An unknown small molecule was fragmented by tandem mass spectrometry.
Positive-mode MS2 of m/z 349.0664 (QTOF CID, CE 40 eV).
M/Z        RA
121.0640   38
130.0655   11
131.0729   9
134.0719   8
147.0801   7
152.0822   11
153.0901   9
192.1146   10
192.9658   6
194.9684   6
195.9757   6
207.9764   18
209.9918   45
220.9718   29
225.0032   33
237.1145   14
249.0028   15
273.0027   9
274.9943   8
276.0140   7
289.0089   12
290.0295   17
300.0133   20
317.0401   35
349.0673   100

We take [M+H]+, so the intact neutral weighs 349.0664 - 1.0073 = 348.0591 Da.
The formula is C15H17BrN4O (+1.6 ppm, RDBE 9).
Reading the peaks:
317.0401 C14H14BrN4+, loss of methanol (CH4O)
300.0133 C14H11BrN3+, loss of CH7NO
289.0089 C12H10BrN4+, loss of C3H8O
237.1145 C14H13N4+, loss of CH5BrO
225.0032 C9H10BrN2+, loss of C6H8N2O
209.9918 C9H9BrN+, loss of C6H9N3O
207.9764 C9H7BrN+, loss of C6H11N3O
The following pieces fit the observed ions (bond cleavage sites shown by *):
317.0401 *Cc1cc(N2CCCC2c2cncc(Br)c2)ncn1
237.1145 *Cc1cc(N2CCCC2c2cncc(*)c2)ncn1
225.0032 *N1CCCC1c1cncc(Br)c1
209.9918 *CCCC(*)c1cncc(Br)c1
Everything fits COCc1cc(N2CCCC2c2cncc(Br)c2)ncn1, a C15H17BrN4O molecule.
